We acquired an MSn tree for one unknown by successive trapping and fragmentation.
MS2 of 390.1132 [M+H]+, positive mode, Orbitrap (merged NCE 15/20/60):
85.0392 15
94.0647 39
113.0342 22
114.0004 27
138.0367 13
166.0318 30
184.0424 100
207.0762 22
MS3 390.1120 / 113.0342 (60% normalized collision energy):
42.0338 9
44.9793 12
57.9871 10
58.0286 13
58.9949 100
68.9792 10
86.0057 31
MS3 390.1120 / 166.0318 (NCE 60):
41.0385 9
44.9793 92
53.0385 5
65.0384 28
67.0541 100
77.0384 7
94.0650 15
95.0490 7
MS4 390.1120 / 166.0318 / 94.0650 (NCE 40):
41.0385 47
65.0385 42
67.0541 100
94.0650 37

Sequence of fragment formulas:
C18H20N3O5S+, minus C14H15NO3S gives C4H5N2O2+
C18H20N3O5S+, minus C10H12N2O4 gives C8H8NOS+, minus C2OS gives C6H8N+
{"formula": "C18H19N3O5S", "name": "Cefprozil", "smiles": "CC=CC1=C(C(=O)O)N2C(=O)C(NC(=O)C(N)c3ccc(O)cc3)C2SC1"}
